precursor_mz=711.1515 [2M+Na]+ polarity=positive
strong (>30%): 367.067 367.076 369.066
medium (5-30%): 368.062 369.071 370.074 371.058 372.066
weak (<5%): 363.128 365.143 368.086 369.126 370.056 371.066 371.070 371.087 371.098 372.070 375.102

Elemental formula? C14H18Cl2N4O2. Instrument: Bruker timsTOF Pro 2. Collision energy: 40 eV. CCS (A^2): 257.8.
